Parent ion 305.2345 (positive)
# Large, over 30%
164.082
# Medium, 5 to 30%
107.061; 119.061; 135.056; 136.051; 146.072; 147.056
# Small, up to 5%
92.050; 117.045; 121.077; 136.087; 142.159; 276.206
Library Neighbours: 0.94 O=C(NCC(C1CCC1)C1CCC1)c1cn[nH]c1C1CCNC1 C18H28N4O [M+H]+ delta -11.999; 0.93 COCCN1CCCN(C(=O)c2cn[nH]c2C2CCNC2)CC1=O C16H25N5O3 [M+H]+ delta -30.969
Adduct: [M+H]+
Neutral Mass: 304.2263
Formula: C17H28N4O
Fragments: 164.082 C8H10N3O+, 147.056 C8H7N2O+, 119.061 C7H7N2+
Smiles: CN(C(=O)c1cn[nH]c1C1CCNC1)C1CC(C(C)(C)C)C1
Name: N-(3-tert-butylcyclobutyl)-N-methyl-5-(pyrrolidin-3-yl)-1H-pyrazole-4-carboxamide
Instrument: Bruker timsTOF Pro 2
Collision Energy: 40 eV
Ccs: 180.2
